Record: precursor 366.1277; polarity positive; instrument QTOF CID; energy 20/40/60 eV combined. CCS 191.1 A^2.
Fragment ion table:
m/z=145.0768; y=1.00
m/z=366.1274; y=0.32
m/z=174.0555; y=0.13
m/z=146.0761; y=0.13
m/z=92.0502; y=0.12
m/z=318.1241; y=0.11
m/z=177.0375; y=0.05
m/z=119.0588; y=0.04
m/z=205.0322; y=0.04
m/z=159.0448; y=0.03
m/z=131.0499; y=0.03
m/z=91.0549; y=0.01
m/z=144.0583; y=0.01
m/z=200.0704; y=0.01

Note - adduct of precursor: [M+H]+. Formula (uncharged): C20H19N3O2S. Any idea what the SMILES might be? CSCc1c(C(=O)NC(C)c2nc3ccccc3[nH]2)oc2ccccc12.
